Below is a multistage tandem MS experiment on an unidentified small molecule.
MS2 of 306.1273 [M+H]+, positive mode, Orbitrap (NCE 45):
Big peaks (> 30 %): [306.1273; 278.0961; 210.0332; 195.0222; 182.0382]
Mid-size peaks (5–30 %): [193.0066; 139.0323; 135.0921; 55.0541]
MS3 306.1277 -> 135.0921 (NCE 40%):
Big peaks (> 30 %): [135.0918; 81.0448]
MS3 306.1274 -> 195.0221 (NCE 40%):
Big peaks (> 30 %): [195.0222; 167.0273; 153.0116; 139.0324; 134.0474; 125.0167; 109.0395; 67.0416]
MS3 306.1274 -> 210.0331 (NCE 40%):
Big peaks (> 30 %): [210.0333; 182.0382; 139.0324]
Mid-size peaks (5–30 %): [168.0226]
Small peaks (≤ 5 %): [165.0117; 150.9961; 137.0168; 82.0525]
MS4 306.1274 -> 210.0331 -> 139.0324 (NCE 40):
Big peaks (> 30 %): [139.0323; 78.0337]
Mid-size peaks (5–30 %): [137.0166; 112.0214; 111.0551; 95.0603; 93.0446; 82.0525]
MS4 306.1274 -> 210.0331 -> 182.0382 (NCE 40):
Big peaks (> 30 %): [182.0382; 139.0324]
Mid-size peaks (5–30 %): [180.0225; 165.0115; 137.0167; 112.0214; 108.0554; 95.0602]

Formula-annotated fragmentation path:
C15H20N3O2S+ -(C7H13N)-> C8H7N2O2S+
C15H20N3O2S+ -(C7H12)-> C8H8N3O2S+ -(C2HNO2)-> C6H7N2S+
C15H20N3O2S+ -(C7H12)-> C8H8N3O2S+ -(CO)-> C7H8N3OS+
Formula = C15H19N3O2S
Smiles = O=C(NCC1(CC)CCC1)c1cnc2c(c1)NC(=O)CS2
